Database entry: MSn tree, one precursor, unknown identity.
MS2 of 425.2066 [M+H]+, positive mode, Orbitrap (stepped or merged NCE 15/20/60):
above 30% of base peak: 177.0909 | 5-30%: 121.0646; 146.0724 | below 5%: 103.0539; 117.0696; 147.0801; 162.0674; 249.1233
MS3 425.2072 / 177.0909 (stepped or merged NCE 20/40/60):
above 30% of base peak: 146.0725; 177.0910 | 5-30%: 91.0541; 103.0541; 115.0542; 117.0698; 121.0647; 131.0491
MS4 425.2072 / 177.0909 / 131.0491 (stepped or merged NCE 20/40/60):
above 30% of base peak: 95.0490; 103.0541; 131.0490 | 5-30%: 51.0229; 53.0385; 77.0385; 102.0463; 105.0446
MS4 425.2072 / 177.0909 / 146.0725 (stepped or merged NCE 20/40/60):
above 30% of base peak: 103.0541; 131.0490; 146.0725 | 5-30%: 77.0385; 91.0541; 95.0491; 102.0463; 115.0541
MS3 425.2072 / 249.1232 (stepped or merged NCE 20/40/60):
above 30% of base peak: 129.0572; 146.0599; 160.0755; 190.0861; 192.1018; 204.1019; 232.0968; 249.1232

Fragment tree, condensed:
C24H29N2O5+, minus C13H16N2O3 gives C11H13O2+, minus C2H6O gives C9H7O+
C24H29N2O5+, minus C13H16N2O3 gives C11H13O2+, minus CH3O gives C10H10O+
C24H29N2O5+, minus C11H12O2 gives C13H17N2O3+
Which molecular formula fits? C24H28N2O5
Assigned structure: COCCn1ccc2c(OCC(=O)NC3CCc4cc(OC)c(OC)cc43)cccc21
